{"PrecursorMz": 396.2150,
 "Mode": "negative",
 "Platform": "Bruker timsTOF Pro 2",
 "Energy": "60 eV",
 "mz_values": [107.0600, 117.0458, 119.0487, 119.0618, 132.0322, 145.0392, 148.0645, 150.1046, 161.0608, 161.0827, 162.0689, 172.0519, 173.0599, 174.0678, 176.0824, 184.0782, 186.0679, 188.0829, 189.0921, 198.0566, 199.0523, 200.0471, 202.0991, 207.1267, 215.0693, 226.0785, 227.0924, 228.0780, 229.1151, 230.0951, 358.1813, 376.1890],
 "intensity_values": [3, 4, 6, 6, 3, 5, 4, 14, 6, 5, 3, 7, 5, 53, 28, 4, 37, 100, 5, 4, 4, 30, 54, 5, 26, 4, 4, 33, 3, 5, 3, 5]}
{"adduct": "[M-H]-", "formula": "C20H27N7O2", "smiles": "Cc1cc(CNC(=O)CCc2c(C)c3c(C)nn(C)c3[nH]c2=O)nc(N(C)C)n1"}
